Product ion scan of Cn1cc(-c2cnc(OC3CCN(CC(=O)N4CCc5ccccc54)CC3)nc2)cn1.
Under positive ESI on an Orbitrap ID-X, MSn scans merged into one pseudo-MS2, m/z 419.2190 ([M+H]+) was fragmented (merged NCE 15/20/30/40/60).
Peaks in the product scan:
42.0338 22 C2H4N+
55.0541 10 C4H7+
89.0385 16 C7H5+
90.0463 13 C7H6+
96.0806 100 C6H10N+
117.0572 31 C8H7N+
132.0806 85 C9H10N+
243.1491 35 C15H19N2O+
